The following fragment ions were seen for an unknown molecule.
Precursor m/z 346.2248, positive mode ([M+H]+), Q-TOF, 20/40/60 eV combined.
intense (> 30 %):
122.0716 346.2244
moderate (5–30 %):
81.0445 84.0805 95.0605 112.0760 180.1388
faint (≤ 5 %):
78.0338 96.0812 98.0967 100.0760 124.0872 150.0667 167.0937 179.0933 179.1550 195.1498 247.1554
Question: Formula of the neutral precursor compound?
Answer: C18H27N5O2
Question: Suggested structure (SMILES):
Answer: CNc1nc(C)cc(C(=O)N2CCC(CN3CCCCC3=O)CC2)n1
